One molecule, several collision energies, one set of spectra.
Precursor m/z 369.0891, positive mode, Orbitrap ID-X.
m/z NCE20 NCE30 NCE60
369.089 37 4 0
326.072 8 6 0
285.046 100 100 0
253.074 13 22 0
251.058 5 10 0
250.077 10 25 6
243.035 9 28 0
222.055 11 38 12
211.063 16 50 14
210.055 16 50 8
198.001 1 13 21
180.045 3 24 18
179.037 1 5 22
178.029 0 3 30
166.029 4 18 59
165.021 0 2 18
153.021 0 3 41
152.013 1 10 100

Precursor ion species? [M+H]+
Main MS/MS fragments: 285.046 C12H14ClN2O2S+; 253.074 C12H14ClN2O2+; 243.035 C10H12ClN2OS+; 211.063 C10H12ClN2O+; 179.037 C9H8ClN2+; 165.021 C8H6ClN2+; 153.021 C7H6ClN2+
Anyone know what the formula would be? C14H17ClN6O2S
Q: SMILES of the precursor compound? Cn1nnnc1SCC(=O)Nc1cc(Cl)ccc1N1CCOCC1
